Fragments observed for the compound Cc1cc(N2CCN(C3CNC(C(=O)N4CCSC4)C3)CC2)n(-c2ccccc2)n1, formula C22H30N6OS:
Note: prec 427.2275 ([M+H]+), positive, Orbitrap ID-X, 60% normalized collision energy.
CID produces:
[68.049,1.00] [70.065,0.07] [159.092,0.08] [198.103,0.06] [200.119,0.12] [239.129,0.09] [240.137,0.12] [243.161,0.61]
